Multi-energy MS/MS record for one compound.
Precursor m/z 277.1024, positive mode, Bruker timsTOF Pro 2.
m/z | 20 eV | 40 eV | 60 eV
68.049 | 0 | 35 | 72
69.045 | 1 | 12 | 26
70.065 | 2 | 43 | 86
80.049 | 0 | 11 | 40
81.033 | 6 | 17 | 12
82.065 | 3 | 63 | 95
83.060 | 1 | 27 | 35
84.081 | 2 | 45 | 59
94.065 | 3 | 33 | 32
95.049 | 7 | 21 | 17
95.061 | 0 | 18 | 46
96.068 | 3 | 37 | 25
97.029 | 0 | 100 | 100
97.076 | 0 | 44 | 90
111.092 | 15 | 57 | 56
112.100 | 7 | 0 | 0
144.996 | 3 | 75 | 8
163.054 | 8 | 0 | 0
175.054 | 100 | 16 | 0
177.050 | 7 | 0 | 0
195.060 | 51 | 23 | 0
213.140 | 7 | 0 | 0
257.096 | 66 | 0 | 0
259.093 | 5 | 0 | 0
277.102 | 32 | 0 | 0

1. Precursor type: [M+H]+
2. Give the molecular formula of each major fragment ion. 257.096 C11H17N2O3S+, 195.060 C6H12FN2O2S+, 175.054 C6H11N2O2S+, 144.996 C5H5O3S+, 111.092 C6H11N2+, 97.076 C5H9N2+, 96.068 C5H8N2+, 95.061 C5H7N2+
3. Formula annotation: C11H17FN2O3S
4. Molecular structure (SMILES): Cc1ccc(S(=O)(=O)N2CCNCC(C)(F)C2)o1
